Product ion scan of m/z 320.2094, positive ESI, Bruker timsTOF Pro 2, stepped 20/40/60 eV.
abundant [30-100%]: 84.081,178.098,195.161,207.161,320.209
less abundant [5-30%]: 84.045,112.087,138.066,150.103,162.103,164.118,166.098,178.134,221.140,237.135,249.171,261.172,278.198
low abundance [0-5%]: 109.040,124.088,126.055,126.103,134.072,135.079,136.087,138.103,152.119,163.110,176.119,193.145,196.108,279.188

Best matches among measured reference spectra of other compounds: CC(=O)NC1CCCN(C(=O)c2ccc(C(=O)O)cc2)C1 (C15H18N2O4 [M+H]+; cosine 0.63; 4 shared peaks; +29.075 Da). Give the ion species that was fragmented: [M+H]+. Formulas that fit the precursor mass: C16H25N5O2 (+4.1 ppm), C13H29N5O2S (-6.5 ppm), C21H25N3 (-8.5 ppm); 12 CHNOPSFCl formulas within 10 ppm. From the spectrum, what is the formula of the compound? C16H25N5O2. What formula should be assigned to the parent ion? C16H26N5O2+. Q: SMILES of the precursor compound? CC(=O)N1CC(C(=O)N2CCCCC2c2n[nH]c(C(C)C)n2)C1.
